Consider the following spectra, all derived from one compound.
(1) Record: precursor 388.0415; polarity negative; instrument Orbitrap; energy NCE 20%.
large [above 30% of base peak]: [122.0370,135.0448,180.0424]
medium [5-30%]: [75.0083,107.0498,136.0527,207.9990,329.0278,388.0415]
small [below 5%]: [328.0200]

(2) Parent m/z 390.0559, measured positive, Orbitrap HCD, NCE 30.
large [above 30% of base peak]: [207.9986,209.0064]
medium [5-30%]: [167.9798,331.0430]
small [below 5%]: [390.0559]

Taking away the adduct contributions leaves 389.0488 from 388.0415 as [M-H]-, 389.0486 from 390.0559 as [M+H]+.
Formula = C19H16ClNO4S
Fragments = from the [M-H]- precursor, 329.0278 C17H12ClNO2S-; 207.9990 C10H7ClNS-; 135.0448 C8H7O2-; 107.0498 C7H7O-; 75.0083 C2H3O3-
Smiles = Cc1cc(OCc2nc(-c3ccccc3Cl)cs2)ccc1OCC(=O)O
